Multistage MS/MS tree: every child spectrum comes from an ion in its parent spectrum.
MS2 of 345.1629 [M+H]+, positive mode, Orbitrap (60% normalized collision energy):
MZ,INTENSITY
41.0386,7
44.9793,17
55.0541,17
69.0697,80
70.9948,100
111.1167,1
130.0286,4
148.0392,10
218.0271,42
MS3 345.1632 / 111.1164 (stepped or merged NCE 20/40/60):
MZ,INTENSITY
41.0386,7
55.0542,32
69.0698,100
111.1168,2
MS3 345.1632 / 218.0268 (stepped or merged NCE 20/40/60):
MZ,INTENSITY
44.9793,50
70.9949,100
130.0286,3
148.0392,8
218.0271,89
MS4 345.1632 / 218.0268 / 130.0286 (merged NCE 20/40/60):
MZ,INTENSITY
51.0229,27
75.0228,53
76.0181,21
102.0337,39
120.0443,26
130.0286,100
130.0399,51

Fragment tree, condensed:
C19H25N2O2S+, minus C11H10N2O2S gives C8H15+
C19H25N2O2S+, minus C8H17N gives C11H8NO2S+
formula	C19H24N2O2S
smiles	CC1(C)CCCCC1NCc1csc(-c2cccc(C(=O)O)c2)n1
name	3-(4-{[(2,2-dimethylcyclohexyl)amino]methyl}-1,3-thiazol-2-yl)benzoic acid
